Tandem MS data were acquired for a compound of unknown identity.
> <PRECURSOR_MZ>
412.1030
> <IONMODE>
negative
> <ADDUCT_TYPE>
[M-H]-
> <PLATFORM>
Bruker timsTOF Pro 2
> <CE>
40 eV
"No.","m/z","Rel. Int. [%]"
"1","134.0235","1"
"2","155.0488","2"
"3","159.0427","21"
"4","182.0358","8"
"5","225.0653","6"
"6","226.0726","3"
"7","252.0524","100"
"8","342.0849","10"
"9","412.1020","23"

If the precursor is [M-H]-, then M = 412.1030 + 1.0073 = 413.1103 Da.
formula_candidates=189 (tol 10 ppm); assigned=C20H14F3N5O2; error=+0.8 ppm; rdbe=15
Proposed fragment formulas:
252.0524 C12H6N5O2-, loss of C8H7F3
226.0726 C11H8N5O-, loss of C9H5F3O
159.0427 C8H6F3-, loss of C12H7N5O2
Interpreted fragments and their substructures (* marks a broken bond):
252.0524 *C(=O)Nc1ccc(-n2ncc3c(=O)[nH]cnc32)cc1
226.0726 *Nc1ccc(-n2ncc3c(=O)[nH]cnc32)cc1
159.0427 *Cc1cccc(C(F)(F)F)c1
This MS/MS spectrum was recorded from O=C(Cc1cccc(C(F)(F)F)c1)Nc1ccc(-n2ncc3c(=O)[nH]cnc32)cc1, which has the formula C20H14F3N5O2.
